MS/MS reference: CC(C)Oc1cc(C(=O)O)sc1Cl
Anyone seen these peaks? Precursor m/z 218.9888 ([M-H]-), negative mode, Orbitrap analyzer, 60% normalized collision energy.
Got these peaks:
**Intense, above 30% of base peak** 68.980, 131.944
**Moderate, 5-30%** 56.980, 84.975, 95.967, 96.975, 132.951
